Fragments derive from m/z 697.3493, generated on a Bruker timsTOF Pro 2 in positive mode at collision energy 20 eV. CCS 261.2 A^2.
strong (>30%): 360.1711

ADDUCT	[2M+Na]+
NEUTRAL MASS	337.1802
FORMULA	C17H24FN3O3
